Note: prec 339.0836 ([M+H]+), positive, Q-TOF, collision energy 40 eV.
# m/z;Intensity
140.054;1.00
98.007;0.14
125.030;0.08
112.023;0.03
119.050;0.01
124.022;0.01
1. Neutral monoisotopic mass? 338.0759
2. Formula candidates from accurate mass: C15H18N2O3S2 (+1.3 ppm), C10H18F4N2O2S2 (+5.1 ppm), C13H15FN6S2 (-6.0 ppm); 107 CHNOPSFCl formulas within 10 ppm
3. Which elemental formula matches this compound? C15H18N2O3S2
4. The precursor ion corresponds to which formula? C15H19N2O3S2+
5. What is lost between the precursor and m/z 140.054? C8H9NO3S
6. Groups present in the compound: sulfonamide; benzene ring; thiazole
7. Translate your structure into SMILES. CCC(C)(NS(=O)(=O)c1ccc2c(c1)CCO2)c1nccs1
8. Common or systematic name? N-[2-(1,3-thiazol-2-yl)butan-2-yl]-2,3-dihydro-1-benzofuran-5-sulfonamide
